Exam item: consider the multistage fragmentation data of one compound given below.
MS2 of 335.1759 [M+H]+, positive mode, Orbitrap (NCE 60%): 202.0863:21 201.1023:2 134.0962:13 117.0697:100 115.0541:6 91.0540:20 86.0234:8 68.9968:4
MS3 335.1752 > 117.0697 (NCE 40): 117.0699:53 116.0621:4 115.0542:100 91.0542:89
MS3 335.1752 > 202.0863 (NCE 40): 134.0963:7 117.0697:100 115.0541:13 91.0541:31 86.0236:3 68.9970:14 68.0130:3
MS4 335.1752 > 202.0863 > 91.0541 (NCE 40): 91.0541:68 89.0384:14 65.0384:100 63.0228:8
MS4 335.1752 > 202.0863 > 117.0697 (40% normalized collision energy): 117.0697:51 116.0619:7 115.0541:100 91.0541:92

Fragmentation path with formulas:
C21H23N2O2+ -(C12H14N2O2)-> C9H9+
C21H23N2O2+ -(C9H11N)-> C12H12NO2+ -(C5H5NO2)-> C7H7+
C21H23N2O2+ -(C9H11N)-> C12H12NO2+ -(C3H3NO2)-> C9H9+
formula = C21H22N2O2
smiles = c1ccc(CC2COC(CC3=NC(Cc4ccccc4)CO3)=N2)cc1
